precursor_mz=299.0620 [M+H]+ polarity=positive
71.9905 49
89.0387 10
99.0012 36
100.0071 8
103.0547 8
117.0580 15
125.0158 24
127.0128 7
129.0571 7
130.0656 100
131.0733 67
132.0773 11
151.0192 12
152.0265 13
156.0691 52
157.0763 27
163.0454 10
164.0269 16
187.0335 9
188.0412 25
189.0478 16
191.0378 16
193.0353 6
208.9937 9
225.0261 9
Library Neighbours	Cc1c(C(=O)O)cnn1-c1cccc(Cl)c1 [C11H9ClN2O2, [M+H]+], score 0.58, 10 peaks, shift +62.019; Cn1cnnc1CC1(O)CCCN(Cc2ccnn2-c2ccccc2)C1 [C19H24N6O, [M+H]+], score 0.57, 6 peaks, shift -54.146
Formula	C13H15ClN2O2S
Smiles	Cc1c(Cl)cccc1-n1ccnc1SCC(O)CO
Instrument	Bruker timsTOF Pro 2
Collision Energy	60 eV
Ccs	164.4
